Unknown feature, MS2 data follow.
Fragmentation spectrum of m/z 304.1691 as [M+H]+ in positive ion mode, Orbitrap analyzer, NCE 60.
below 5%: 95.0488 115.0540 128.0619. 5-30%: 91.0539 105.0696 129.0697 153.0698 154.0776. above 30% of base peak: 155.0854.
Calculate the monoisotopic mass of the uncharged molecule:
303.1623
Annotated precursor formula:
C21H22NO+
Peak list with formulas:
155.0854 C12H11+, 153.0698 C12H9+, 105.0696 C8H9+
How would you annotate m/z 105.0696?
C8H9+
Q: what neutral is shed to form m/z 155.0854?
C9H11NO
Structurally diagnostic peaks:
91.0539 = benzyl/tropylium
Formula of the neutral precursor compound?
C21H21NO
Sum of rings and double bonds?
12
Detected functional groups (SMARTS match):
amide; benzene ring
Structure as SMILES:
c1cc(C(C)NC(=O)CCc2ccccc2)cc2ccccc12
